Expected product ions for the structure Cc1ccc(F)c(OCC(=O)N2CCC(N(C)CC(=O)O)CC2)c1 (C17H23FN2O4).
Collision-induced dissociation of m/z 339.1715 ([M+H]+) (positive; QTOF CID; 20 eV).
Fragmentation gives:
strong (>30%): 250.1241 339.1718
medium (5-30%): 222.1291 84.0813 196.0773 102.0555 125.0840
weak (<5%): 139.0557 238.1240 96.0814
Collision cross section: 178.8
